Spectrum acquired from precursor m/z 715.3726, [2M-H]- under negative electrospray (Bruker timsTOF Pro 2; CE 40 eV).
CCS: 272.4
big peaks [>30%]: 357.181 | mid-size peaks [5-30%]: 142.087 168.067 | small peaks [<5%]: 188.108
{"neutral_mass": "358.1893", "formula": "C20H26N2O4", "smiles": "Cc1ccc(N2CCC(C(=O)NC3CCC(C(=O)O)CC3)C2=O)cc1C"}
